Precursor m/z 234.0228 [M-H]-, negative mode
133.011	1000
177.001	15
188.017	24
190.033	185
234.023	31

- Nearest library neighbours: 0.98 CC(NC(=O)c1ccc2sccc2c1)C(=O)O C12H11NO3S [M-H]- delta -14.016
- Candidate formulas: C11H9NO3S (-1.0 ppm), C5H8F3NO6 (-1.3 ppm), C6H10ClN5OS (+2.6 ppm), C8H7F2NO5 (+3.6 ppm), C6H9F4NO2S (+4.5 ppm); 9 CHNOPSFCl formulas within 5 ppm
- Empirical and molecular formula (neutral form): C11H9NO3S
- Structure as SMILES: O=C(O)CNC(=O)c1ccc2sccc2c1
- MS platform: Orbitrap ID-X
- Energy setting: NCE 30%
